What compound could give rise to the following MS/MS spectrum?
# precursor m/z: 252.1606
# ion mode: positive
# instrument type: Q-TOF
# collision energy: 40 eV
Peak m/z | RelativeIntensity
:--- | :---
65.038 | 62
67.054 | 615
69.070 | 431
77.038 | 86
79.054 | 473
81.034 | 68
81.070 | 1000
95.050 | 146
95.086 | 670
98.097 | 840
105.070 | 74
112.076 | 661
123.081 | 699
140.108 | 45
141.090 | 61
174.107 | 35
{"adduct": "[M+H]+", "formula": "C14H21NO3", "name": "2-[1-(cyclopent-3-ene-1-amido)cyclohexyl]acetic acid", "smiles": "O=C(O)CC1(NC(=O)C2CC=CC2)CCCCC1"}
